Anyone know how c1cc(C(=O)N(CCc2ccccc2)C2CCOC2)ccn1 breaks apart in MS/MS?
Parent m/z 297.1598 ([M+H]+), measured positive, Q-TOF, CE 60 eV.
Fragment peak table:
mass=77.039;height=4 C6H5+
mass=78.034;height=3 C5H4N+
mass=79.042;height=100 C5H5N+
mass=80.050;height=41 C5H6N+
mass=93.057;height=3 C6H7N+
mass=95.060;height=2 C5H7N2+
mass=96.044;height=5 C5H6NO+
mass=103.055;height=5 C8H7+
mass=105.045;height=5 C6H5N2+
mass=105.070;height=9 C8H9+
mass=107.037;height=3 C6H5NO+
mass=108.045;height=2 C6H6NO+
mass=123.055;height=6 C6H7N2O+
mass=147.055;height=2 C8H7N2O+
